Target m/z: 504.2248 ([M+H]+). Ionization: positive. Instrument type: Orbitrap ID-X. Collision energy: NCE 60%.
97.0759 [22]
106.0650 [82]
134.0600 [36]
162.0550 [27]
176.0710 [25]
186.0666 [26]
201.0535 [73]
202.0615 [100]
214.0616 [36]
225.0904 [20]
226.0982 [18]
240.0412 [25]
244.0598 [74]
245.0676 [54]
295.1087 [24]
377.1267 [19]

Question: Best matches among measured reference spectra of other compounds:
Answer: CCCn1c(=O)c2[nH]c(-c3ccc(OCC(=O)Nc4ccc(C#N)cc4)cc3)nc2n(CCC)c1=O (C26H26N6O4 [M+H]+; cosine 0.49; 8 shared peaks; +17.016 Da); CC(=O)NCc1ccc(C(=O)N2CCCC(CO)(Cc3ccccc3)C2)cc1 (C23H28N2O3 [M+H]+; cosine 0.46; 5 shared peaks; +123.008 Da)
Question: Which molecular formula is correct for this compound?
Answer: C27H29N5O5
Question: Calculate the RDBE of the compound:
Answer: 16
Question: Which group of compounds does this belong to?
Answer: Organic oxygen compounds > Organooxygen compounds > Carbonyl compounds
Question: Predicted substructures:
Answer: amide, ketone, benzene ring, imidazole, pyrimidine
Question: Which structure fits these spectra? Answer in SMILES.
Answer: CCCn1c(=O)c2[nH]c(-c3ccc(OCC(=O)Nc4ccc(C(C)=O)cc4)cc3)nc2n(CCC)c1=O
